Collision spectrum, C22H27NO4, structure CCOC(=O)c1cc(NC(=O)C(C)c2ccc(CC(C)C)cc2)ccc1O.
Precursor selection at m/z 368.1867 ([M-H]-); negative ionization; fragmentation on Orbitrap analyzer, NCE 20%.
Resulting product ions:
206.0443(0.05) "C10H8NO4-"
296.1635(0.06) "C19H22NO2-"
322.1430(0.40) "C20H20NO3-"
340.1534(0.12) "C20H22NO4-"
368.1846(1.00) "C22H26NO4-"
